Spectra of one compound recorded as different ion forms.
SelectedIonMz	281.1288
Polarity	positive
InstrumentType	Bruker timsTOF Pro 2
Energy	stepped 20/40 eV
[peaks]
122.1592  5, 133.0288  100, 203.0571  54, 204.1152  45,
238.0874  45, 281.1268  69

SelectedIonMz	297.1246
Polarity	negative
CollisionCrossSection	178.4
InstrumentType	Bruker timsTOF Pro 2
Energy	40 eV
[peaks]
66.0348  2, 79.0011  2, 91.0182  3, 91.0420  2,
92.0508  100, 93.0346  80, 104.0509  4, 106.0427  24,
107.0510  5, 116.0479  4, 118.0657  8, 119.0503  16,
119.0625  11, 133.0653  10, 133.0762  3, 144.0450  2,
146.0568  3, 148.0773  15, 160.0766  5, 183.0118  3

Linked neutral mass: 298.1321 from 281.1288 as [M+H-H2O]+; 298.1319 from 297.1246 as [M-H]-
FORMULA: C17H18N2O3
FRAGMENTS: from the [M-H]- precursor, 148.0773 C9H10NO-; 119.0503 C8H7O-; 106.0427 C7H6O-; 93.0346 C6H5O-; 92.0508 C6H6N-
SMILES: O=C(O)c1cccc2c1OCCN(CCc1cccnc1)C2
NAME: 4-[2-(pyridin-3-yl)ethyl]-2,3,4,5-tetrahydro-1,4-benzoxazepine-9-carboxylic acid
